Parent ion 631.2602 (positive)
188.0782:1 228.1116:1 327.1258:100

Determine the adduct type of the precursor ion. [2M+Na]+. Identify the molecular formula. C15H20N4OS. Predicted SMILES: Cc1cnc(C(C)(C)NC(=O)c2cc3n(n2)CCCC3)s1. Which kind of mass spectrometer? Bruker timsTOF Pro 2. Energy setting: 20/40/60 eV combined. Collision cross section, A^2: 264.9.
